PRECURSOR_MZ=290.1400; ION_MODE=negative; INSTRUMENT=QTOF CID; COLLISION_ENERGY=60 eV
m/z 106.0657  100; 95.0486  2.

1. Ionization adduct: [M-H]-
2. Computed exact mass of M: 291.1471
3. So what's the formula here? C16H21NO4
4. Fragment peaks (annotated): 106.0657 C7H8N-
5. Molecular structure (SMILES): Cc1cc(NC(=O)C2C(C)OC(C)C2C)ccc1C(=O)O
